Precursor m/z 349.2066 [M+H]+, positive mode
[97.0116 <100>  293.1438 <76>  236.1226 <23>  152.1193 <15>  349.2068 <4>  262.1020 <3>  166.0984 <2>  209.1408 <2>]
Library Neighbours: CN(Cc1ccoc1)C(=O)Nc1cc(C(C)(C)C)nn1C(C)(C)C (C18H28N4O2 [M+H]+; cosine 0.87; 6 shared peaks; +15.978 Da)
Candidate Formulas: C15H29FN4O2S (-0.6 ppm), C18H28N4OS (+2.7 ppm), C10H24N10O4 (+3.2 ppm), C13H28F4N4S (+6.4 ppm), C9H27F2N8O2P (+8.8 ppm); 30 CHNOPSFCl formulas within 10 ppm
Formula: C18H28N4OS
Fragments: 293.1438 C14H21N4OS+, 97.0116 C5H5S+
Name: 1-(1,3-di-tert-butyl-1H-pyrazol-5-yl)-3-methyl-3-[(thiophen-2-yl)methyl]urea
Smiles: CN(Cc1cccs1)C(=O)Nc1cc(C(C)(C)C)nn1C(C)(C)C
Instrument: Bruker timsTOF Pro 2
Collision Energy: 20/40/60 eV combined
Ccs: 186.4
